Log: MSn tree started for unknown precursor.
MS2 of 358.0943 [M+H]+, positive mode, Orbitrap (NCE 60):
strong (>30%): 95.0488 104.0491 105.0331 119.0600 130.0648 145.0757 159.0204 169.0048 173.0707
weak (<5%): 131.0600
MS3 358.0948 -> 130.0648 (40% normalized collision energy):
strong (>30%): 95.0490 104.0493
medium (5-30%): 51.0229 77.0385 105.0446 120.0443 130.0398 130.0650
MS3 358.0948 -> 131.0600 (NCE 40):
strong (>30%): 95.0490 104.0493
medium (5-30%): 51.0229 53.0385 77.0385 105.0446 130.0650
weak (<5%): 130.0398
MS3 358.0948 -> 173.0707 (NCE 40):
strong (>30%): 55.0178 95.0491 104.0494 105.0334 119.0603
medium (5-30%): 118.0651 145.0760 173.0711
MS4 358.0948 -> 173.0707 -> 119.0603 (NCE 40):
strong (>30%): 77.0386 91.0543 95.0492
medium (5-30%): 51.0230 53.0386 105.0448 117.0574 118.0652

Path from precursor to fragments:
C18H17ClN3O3+ -(C9H9ClN2O3)-> C9H8N+
C18H17ClN3O3+ -(C10H10ClNO3)-> C8H7N2+
C18H17ClN3O3+ -(C8H8ClNO2)-> C10H9N2O+ -(C3H2O)-> C7H7N2+
FORMULA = C18H16ClN3O3
SMILES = COc1cc(Cl)cc(C(=O)NCCc2nnc(-c3ccccc3)o2)c1
